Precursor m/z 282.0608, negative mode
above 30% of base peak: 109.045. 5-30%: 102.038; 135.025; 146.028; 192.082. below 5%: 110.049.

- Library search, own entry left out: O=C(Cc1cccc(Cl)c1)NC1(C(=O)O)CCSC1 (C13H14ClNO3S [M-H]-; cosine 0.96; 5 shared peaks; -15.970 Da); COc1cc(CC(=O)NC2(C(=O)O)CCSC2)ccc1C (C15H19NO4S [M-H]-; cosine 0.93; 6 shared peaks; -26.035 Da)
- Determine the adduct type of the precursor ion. [M-H]-
- Give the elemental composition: C13H14FNO3S
- Formula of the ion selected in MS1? C13H13FNO3S-
- SMILES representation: O=C(Cc1ccc(F)cc1)NC1(C(=O)O)CCSC1
- Instrument: Bruker timsTOF Pro 2
- CE: 40 eV
- CCS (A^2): 178.0
